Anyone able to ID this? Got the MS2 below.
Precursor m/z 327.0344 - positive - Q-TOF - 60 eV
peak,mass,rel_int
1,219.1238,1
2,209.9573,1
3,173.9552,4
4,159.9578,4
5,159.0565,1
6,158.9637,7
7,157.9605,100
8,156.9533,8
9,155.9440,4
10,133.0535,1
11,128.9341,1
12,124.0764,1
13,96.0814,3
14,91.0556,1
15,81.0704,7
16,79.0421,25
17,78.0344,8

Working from [M+H]+: M = 327.0344 - 1.0073 = 326.0271 Da.
Allowing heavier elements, C13H15BrN2O3 fits at +1.6 ppm (RDBE 7).
Candidate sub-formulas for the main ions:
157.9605 C5H5BrN+, loss of C8H11NO3
156.9533 C5H4BrN+, loss of C8H12NO3
155.9440 C5H3BrN+, loss of C8H13NO3
81.0704 C6H9+, loss of C7H7BrN2O3
79.0421 C5H5N+, loss of C8H11BrNO3
78.0344 C5H4N+, loss of C8H12BrNO3
Observed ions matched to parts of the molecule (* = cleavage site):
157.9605 *c1ccncc1Br
156.9533 *c1ccncc1Br
155.9440 *c1ccncc1Br
79.0421 *c1ccncc1*
Best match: CC1CCC(C(=O)O)CN1C(=O)c1ccncc1Br [C13H15BrN2O3]
